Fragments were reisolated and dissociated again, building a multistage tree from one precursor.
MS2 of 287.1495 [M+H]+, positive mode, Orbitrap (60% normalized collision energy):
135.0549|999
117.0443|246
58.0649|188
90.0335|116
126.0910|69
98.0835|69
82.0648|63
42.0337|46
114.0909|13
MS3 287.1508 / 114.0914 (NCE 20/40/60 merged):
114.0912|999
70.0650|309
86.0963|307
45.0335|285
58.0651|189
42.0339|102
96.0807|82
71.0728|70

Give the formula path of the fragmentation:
C15H19N4O2+, minus C9H7N3O gives C6H12NO+
Question: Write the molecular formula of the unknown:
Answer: C15H18N4O2
Question: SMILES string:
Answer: Cc1nc(C(=O)N2CC3OCCN(C)C3C2)ccc1C#N
